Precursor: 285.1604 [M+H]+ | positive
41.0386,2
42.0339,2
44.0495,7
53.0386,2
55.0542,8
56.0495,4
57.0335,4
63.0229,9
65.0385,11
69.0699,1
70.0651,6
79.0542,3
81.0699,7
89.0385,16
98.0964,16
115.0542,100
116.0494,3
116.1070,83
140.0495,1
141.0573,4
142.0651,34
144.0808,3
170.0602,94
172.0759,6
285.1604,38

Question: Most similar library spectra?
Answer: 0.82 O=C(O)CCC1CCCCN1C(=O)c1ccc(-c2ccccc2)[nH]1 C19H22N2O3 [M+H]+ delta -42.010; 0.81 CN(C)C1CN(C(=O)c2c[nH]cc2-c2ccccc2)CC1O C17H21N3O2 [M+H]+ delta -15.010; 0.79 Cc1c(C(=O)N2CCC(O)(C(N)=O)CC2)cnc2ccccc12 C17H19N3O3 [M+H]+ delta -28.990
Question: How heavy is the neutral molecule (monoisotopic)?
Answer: 284.1525
Question: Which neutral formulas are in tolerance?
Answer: C11H26Cl2N4 (-1.2 ppm), C17H20N2O2 (+2.3 ppm), C7H21FN8OS (-4.2 ppm); 13 CHNOPSFCl formulas within 5 ppm
Question: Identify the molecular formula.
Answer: C17H20N2O2
Question: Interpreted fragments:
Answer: 170.0602 C11H8NO+, 142.0651 C10H8N+, 116.1070 C6H14NO+, 98.0964 C6H12N+, 65.0385 C5H5+
Question: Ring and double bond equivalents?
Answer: 9
Question: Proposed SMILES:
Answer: C1CCC(CO)N(C(=O)c2cnc3ccccc3c2C)C1
Question: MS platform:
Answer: Orbitrap ID-X, MSn scans merged into one pseudo-MS2
Question: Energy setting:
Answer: NCE 20/30/40/60 merged
